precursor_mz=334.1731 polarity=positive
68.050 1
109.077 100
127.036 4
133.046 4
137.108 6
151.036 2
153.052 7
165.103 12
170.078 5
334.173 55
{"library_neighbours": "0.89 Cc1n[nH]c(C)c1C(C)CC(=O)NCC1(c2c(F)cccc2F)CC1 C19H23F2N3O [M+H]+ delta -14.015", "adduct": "[M+H]+", "candidate_formulas": "C18H21F2N3O (+1.7 ppm), C11H18F3N9 (+6.3 ppm), C9H25ClFN7O3 (-10.0 ppm); 33 CHNOPSFCl formulas within 10 ppm", "formula": "C18H21F2N3O", "smiles": "Cc1n[nH]c(C)c1CC(C)C(=O)NC1CC1c1ccc(F)cc1F", "name": "N-[2-(2,4-difluorophenyl)cyclopropyl]-3-(3,5-dimethyl-1H-pyrazol-4-yl)-2-methylpropanamide", "instrument": "Bruker timsTOF Pro 2", "collision_energy": "20/40/60 eV combined", "ccs": "182.6"}
